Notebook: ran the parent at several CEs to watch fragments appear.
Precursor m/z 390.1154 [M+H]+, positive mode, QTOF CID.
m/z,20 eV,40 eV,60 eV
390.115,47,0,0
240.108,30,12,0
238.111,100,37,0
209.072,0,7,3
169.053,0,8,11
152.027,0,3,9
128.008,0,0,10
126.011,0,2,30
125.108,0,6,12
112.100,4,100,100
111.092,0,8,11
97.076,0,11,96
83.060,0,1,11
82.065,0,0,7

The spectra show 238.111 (C12H17ClN3+) as the strongest signal at low energy, with 112.100 (C6H12N2+) taking its place at high energy.
Question: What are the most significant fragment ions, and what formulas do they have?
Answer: 238.111 C12H17ClN3+; 169.053 C8H10ClN2+; 126.011 C6H5ClN+; 125.108 C7H13N2+; 112.100 C6H12N2+; 111.092 C6H11N2+; 97.076 C5H9N2+; 83.060 C4H7N2+
Question: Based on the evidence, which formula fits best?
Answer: C18H20ClN5OS
Question: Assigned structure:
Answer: CC(c1nc(-c2cccs2)no1)N1CCN(Cc2ncccc2Cl)CC1
